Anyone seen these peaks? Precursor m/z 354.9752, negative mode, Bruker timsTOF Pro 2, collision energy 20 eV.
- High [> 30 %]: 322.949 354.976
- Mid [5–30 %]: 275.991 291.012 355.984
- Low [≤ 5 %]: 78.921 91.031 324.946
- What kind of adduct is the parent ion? [M-H]-
- Suggest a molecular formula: C13H13BrN2O3S
- Structure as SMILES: COc1cc(C)c(Br)cc1S(=O)(=O)Nc1ccccn1
